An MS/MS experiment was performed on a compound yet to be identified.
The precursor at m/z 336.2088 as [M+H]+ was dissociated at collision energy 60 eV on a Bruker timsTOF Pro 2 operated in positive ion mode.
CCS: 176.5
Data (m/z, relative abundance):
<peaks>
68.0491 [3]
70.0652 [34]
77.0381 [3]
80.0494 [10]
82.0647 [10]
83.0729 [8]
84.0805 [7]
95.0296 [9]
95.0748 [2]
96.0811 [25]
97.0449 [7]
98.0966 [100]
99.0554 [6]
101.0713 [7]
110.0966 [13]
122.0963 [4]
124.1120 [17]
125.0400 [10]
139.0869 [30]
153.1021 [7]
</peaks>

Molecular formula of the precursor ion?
C18H27FN3O2+
Annotate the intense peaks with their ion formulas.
139.0869 C7H11N2O+; 125.0400 C7H6FO+; 124.1120 C8H14N+; 110.0966 C7H12N+; 98.0966 C6H12N+; 96.0811 C6H10N+; 82.0647 C5H8N+; 70.0652 C4H8N+
Identify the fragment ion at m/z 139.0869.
C7H11N2O+
Composition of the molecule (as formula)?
C18H26FN3O2
Q: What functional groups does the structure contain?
tertiary amine, urea, benzene ring, piperidine, aryl fluoride
Identify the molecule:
1-{1-[3-(4-fluorophenoxy)propyl]piperidin-4-yl}-3-methylimidazolidin-2-one
Which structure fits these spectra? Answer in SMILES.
CN1CCN(C2CCN(CCCOc3ccc(F)cc3)CC2)C1=O
